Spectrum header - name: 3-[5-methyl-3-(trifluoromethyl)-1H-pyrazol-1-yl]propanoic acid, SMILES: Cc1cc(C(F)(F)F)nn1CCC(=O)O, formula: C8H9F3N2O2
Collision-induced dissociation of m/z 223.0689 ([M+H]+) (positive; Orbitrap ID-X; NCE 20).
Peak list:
strong [30-100%]: 205.0588 [C8H8F3N2O+],55.0177 [C3H3O+]
medium [5-30%]: 223.0694 [C8H10F3N2O2+],151.0479 [C5H6F3N2+],73.0282 [C3H5O2+]
